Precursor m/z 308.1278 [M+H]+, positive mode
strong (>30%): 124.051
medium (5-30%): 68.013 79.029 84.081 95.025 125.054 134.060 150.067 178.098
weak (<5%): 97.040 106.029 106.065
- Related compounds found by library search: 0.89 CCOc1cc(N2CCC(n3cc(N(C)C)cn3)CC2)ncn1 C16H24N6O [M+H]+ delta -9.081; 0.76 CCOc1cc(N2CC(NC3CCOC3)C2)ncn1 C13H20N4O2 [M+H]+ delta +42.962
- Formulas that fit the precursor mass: C19H17NO3 (-1.0 ppm), C14H18ClN5O (+1.7 ppm), C14H17F4NO2 (+3.2 ppm), C10H22N5O2PS (-8.7 ppm); 39 CHNOPSFCl formulas within 10 ppm
- Molecular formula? C14H18ClN5O
- Assigned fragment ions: 178.098 C9H12N3O+; 124.051 C5H6N3O+; 106.065 C7H8N+; 106.029 C6H4NO+; 97.040 C4H5N2O+; 95.025 C4H3N2O+; 84.081 C5H10N+; 79.029 C4H3N2+
- Inferred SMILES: CCOc1cc(N2CCC(n3cc(Cl)cn3)CC2)ncn1
- MS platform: Bruker timsTOF Pro 2
- Which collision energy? 60 eV
- CCS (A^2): 174.9
